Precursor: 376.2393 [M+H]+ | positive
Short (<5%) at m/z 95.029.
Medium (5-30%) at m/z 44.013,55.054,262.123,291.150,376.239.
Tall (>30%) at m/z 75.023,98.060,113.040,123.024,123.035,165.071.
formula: C21H30FN3O2
precursor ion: C21H31FN3O2+
class: Organic oxygen compounds > Organooxygen compounds > Carbonyl compounds
groups: amide; ketone; tertiary amine; benzene ring; piperidine; aryl fluoride
smiles: NC(=O)C1(N2CCCCC2)CCN(CCCC(=O)c2ccc(F)cc2)CC1
name: Pipamperone
instrument: Orbitrap ID-X, MSn scans merged into one pseudo-MS2
collision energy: merged NCE 20/30/40/60
